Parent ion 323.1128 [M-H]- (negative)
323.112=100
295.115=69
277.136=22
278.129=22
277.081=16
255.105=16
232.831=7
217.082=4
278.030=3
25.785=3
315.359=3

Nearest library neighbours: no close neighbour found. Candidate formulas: C15H15F3N4O (+0.9 ppm), C8H20F3N4O4P (+8.2 ppm), C13H23ClFN2O2P (+9.6 ppm); 58 CHNOPSFCl formulas within 10 ppm. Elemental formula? C15H15F3N4O. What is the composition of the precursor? C15H14F3N4O-. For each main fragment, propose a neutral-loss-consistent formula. 295.115 C14H14F3N4-; 255.105 C14H12FN4-. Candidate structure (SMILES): O=C(c1ccc(C(F)(F)F)cn1)N1CCCC(c2ncc[nH]2)C1. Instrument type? Bruker timsTOF Pro 2. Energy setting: 20 eV. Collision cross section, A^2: 190.5.
